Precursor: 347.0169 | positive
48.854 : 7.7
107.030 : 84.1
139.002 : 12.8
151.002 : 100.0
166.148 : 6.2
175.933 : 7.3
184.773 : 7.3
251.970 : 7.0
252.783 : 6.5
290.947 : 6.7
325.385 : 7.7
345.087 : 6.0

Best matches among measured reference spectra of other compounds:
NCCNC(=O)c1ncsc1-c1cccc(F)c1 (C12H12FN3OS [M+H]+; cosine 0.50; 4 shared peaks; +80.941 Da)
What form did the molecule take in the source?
[M+H]+
Neutral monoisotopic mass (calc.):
346.0093
What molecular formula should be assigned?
C12H11FN2O5S2
Formula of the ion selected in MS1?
C12H12FN2O5S2+
Label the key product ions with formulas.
151.002 C8H4FS+
Candidate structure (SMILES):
NC(=O)CC(NS(=O)(=O)c1cc2cc(F)ccc2s1)C(=O)O
Which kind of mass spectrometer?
Bruker timsTOF Pro 2
Energy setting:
20/40/60 eV combined
CCS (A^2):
249.7
